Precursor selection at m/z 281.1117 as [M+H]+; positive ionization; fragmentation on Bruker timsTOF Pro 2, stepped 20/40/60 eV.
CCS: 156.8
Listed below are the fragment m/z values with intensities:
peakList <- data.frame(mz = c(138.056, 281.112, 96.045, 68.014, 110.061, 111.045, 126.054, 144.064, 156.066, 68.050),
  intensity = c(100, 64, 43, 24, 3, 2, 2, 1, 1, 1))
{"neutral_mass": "280.1035", "precursor_ion": "C11H16F3N2O3+", "fragments": "96.045 C5H6NO+", "formula": "C11H15F3N2O3", "rdbe": "4", "groups": "amide; alcohol; trifluoromethyl", "smiles": "CCc1noc(C)c1C(=O)NCC(C)(O)C(F)(F)F"}
